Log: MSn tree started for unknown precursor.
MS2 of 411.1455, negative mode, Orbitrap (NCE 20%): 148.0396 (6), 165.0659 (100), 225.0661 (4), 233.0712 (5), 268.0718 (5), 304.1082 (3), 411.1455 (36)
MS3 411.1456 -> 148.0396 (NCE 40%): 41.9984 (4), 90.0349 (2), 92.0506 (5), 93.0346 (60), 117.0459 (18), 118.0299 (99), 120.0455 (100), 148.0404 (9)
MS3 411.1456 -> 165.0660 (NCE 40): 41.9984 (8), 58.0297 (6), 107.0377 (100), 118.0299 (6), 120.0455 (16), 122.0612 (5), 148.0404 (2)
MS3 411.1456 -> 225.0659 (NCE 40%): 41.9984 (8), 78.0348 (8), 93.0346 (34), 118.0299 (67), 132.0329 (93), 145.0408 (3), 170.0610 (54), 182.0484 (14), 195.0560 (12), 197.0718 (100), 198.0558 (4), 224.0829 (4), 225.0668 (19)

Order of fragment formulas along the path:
C24H19N4O3- -(C16H13N3O)-> C8H6NO2-
C24H19N4O3- -(C16H10N2O)-> C8H9N2O2-
C24H19N4O3- -(C11H10N2O)-> C13H9N2O2-
Q: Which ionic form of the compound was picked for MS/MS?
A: [M-H]-
Q: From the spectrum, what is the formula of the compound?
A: C24H20N4O3
Q: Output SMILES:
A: O=C(CN1C(=O)c2cccnc2Oc2ccccc21)NCCc1c[nH]c2ccccc12
